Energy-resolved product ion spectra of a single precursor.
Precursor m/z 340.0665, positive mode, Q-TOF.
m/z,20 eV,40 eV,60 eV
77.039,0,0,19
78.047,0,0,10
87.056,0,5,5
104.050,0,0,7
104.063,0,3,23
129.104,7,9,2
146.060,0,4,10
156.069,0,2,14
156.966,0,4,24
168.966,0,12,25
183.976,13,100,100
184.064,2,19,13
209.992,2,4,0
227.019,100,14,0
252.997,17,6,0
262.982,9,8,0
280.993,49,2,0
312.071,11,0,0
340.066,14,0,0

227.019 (C9H12BrN2+) dominates at low energy and 183.976 (C7H7BrN+) at high energy.
1. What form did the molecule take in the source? [M+H]+
2. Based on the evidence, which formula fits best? C14H18BrN3O2
3. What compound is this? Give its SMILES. C(C)(C)NC(=O)N1CCNC(=O)C1c1ccccc1Br
